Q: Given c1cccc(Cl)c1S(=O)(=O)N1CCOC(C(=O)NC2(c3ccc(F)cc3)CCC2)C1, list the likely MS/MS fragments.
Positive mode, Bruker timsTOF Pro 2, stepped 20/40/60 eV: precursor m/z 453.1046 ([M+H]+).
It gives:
High (30-100%):
121.046 [C8H6F+], 149.077 [C10H10F+], 260.015, 305.036
Mid (5-30%):
84.045 [C4H6NO+], 100.040 [C4H6NO2+], 109.046 [C7H6F+], 158.968
CCS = 199.2
